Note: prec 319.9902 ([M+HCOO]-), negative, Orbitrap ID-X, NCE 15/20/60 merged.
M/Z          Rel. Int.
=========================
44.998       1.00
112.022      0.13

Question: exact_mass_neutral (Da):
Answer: 274.9919
Question: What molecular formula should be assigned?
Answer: C8H10IN3
Question: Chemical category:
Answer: Benzenoids > Benzene and substituted derivatives > Halobenzenes
Question: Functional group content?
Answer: guanidine; benzene ring
Question: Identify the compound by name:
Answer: Iobenguane
Question: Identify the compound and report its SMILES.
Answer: NC(N)=NCc1cccc(I)c1
